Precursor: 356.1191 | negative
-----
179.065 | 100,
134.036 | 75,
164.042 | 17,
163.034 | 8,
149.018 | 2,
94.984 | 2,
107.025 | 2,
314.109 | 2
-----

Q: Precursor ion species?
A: [M-H]-
Q: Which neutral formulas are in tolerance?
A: C25H15N3 (-0.6 ppm), C17H19N5O2S (+1.2 ppm), C14H18ClF2N7 (-4.6 ppm); 76 CHNOPSFCl formulas within 10 ppm
Q: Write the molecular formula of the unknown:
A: C17H19N5O2S
Q: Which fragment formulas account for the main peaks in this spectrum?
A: 179.065 C9H11N2S-, 164.042 C8H8N2S-, 163.034 C8H7N2S-, 134.036 C6H4N3O-
Q: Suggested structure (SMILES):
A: CC(=O)Nc1ncccc1NC(=O)c1cc2c(C(C)C)nn(C)c2s1
Q: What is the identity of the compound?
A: N-(2-acetamidopyridin-3-yl)-1-methyl-3-(propan-2-yl)-1H-thieno[2,3-c]pyrazole-5-carboxamide
Q: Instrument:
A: Bruker timsTOF Pro 2
Q: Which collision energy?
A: 40 eV
Q: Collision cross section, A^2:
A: 192.6
